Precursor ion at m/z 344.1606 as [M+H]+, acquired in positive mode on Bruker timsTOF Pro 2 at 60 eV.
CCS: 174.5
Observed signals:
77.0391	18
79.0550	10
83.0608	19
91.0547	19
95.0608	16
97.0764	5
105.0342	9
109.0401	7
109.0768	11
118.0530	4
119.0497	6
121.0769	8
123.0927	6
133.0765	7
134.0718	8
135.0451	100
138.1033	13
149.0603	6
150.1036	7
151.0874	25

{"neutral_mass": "343.1532", "diagnostic_ions": "91.0547 = benzyl/tropylium; 77.0391 = phenyl", "formula": "C18H21N3O4", "rdbe": "10", "smiles": "Cn1nccc1C1OCCC1NC(=O)CCc1cccc2c1OCO2"}
